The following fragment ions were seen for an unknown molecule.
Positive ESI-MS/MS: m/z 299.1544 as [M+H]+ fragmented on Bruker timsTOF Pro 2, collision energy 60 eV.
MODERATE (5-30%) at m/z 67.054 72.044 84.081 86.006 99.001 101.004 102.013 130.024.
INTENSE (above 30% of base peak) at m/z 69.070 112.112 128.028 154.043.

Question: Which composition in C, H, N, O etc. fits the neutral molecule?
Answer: C13H22N4O2S
Question: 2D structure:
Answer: COCCn1cnnc1SC(C)C(=O)NC1CCCC1
